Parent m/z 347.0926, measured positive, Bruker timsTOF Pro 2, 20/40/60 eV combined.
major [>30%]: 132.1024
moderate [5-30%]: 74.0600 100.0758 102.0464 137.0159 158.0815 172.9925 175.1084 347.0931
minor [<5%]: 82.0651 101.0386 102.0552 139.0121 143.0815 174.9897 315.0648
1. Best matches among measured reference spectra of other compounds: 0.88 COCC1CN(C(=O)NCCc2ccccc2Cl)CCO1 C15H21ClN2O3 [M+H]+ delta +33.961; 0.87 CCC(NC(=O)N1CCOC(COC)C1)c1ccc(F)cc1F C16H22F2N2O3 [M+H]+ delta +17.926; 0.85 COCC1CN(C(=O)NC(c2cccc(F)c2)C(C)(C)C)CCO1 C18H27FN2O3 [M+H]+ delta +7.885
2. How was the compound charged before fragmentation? [M+H]+
3. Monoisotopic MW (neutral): 346.0851
4. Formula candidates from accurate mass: C15H20Cl2N2O3 (+0.7 ppm), C13H18F4O4S (-2.5 ppm), C9H21Cl2N6O2P (+3.6 ppm), C12H24FO4PS2 (+4.5 ppm), C11H24ClN2O4PS (-8.6 ppm); 108 CHNOPSFCl formulas within 10 ppm
5. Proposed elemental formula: C15H20Cl2N2O3
6. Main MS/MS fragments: 175.1084 C7H15N2O3+; 132.1024 C6H14NO2+; 102.0464 C8H6+; 100.0758 C5H10NO+; 74.0600 C3H8NO+
7. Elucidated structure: COCC1CN(C(=O)NC(C)c2cccc(Cl)c2Cl)CCO1
